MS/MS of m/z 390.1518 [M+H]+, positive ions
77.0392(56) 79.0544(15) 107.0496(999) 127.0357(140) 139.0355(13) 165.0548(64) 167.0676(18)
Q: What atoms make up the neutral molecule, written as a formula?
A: C21H21F2NO4
Q: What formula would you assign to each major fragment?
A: 165.0548 C9H9O3+, 127.0357 C7H5F2+, 107.0496 C7H7O+
Q: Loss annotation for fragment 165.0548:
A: C12H13F2NO
Q: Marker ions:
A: 107.0496 = hydroxybenzyl
Q: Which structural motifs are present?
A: carboxylic acid, amide, benzene ring, aryl fluoride
Q: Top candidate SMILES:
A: CN(Cc1ccc(OCC(=O)O)cc1)C(=O)C1(c2c(F)cccc2F)CCC1
Q: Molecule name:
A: 2-[4-({1-[1-(2,6-difluorophenyl)cyclobutyl]-N-methylformamido}methyl)phenoxy]acetic acid
Q: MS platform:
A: Bruker timsTOF Pro 2
Q: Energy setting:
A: 60 eV
Q: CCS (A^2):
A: 264.6
